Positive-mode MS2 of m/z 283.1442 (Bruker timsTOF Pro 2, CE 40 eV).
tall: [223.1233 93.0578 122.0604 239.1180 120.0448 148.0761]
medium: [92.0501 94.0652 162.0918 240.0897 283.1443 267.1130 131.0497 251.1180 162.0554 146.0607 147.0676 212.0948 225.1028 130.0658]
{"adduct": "[M+H]+", "neutral_mass": "282.1368", "candidate_formulas": "C17H18N2O2 (+0.3 ppm), C10H18N8S (-2.1 ppm), C12H21F3N2S (-2.9 ppm), C11H24Cl2N4 (-3.1 ppm), C11H20F2N2O4 (-7.8 ppm); 24 CHNOPSFCl formulas within 10 ppm", "formula": "C17H18N2O2", "name": "8-methoxy-1-(6-methylpyridine-3-carbonyl)-1,2,3,4-tetrahydroquinoline", "smiles": "COc1cccc2c1N(C(=O)c1ccc(C)nc1)CCC2"}
